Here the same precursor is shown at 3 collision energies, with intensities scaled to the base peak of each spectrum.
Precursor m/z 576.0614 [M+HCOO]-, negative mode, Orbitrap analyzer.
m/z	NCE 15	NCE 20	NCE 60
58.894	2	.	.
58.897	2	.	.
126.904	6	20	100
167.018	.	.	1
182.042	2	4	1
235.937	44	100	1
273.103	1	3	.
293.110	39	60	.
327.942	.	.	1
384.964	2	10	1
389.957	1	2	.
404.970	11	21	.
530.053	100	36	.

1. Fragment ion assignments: 530.053 C21H20F3IN3O2-, 235.937 C6H4FIN-
2. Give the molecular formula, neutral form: C21H21F3IN3O2
3. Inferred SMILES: O=C(c1ccc(F)c(F)c1Nc1ccc(I)cc1F)N1CC(O)(C2CCCCN2)C1
4. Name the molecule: Cobimetinib
